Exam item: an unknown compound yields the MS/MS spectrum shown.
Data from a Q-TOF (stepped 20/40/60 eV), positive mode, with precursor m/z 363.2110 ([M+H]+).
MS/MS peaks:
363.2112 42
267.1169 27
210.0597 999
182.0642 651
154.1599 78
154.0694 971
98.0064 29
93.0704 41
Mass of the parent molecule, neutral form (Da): 362.2028
Determine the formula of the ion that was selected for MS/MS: C20H31N2O2S+
Formula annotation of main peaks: 210.0597 C10H12NO2S+, 182.0642 C9H12NOS+, 154.1599 C10H20N+, 154.0694 C8H12NS+, 93.0704 C7H9+
Looking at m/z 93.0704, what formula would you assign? C7H9+
Precursor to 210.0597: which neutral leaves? C10H19N
Candidate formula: C20H30N2O2S
Ring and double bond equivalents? 7
Anyone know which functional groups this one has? amide; thiazole
Structure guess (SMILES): CC1CCC(N(C(=O)Cn2c3c(sc2=O)CCCCC3)C2CC2)CC1
